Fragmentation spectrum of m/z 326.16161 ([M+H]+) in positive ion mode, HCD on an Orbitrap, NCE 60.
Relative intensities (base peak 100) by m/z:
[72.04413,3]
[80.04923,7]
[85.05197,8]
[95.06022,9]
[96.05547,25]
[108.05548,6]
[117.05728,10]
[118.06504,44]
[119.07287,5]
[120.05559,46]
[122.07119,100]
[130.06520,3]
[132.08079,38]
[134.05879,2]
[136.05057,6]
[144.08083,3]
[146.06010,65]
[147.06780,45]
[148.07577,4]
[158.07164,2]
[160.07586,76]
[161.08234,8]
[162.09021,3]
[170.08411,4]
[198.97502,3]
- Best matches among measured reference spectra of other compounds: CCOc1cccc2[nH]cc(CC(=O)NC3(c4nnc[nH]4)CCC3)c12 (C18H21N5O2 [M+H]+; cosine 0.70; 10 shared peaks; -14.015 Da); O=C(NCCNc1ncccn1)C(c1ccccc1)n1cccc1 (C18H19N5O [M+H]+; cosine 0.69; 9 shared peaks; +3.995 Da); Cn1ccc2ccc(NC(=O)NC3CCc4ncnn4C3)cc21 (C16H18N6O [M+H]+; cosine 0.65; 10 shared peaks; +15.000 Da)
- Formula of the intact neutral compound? C17H19N5O2
- What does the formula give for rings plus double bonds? 11
- What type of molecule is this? Indoles and derivatives / N-alkylindoles
- What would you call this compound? 2-[(1-methyl-1H-indol-4-yl)oxy]-N-[2-(2-pyrimidinylamino)ethyl]acetamide
- Inferred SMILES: Cn1ccc2c(OCC(=O)NCCNc3ncccn3)cccc21
